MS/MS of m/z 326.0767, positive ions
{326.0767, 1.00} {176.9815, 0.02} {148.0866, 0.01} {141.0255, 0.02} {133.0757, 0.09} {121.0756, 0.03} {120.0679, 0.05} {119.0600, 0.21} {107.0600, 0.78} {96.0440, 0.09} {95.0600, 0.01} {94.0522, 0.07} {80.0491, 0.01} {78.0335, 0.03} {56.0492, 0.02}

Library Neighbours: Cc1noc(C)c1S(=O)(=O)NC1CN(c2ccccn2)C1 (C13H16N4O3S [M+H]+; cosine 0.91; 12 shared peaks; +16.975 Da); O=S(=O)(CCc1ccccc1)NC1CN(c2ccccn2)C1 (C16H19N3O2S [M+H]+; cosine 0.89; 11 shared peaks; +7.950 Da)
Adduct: [M+H]+
Candidate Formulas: C14H13F2N3O2S (-0.7 ppm), C12H15F3NO4P (+1.1 ppm), C8H13ClFN7O4 (-2.3 ppm), C9H16FN5O3S2 (+4.8 ppm), C13H12FN3O6 (-4.9 ppm); 35 CHNOPSFCl formulas within 5 ppm
Formula: C14H13F2N3O2S
Precursor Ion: C14H14F2N3O2S+
Fragments: 133.0757 C8H9N2+, 120.0679 C7H8N2+, 119.0600 C7H7N2+, 107.0600 C6H7N2+, 94.0522 C5H6N2+
Groups: sulfonamide; benzene ring; pyridine; aryl fluoride
Smiles: O=S(=O)(NC1CN(c2ccccn2)C1)c1cc(F)cc(F)c1
Instrument: Orbitrap ID-X
Collision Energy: stepped or merged NCE 20/45/60
